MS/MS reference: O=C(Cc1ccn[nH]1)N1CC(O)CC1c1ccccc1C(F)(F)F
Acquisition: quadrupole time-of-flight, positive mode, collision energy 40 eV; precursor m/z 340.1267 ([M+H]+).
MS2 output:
{"peaks": {"214.084": [25, "C11H11F3N+"],"194.078": 68,"192.082": [18, "C11H11FNO+"],"174.072": 56,"154.066": 19,"147.061": 31,"109.040": 48,"81.045": [100, "C4H5N2+"]}}
Ion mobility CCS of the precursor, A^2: 169.3
